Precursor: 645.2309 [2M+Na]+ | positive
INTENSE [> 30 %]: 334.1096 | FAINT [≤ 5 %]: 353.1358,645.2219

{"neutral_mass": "311.1205", "formula": "C16H17N5S", "fragments": "334.1096 C16H17N5NaS+", "instrument": "Bruker timsTOF Pro 2", "collision_energy": "20 eV", "ccs": "267.4"}
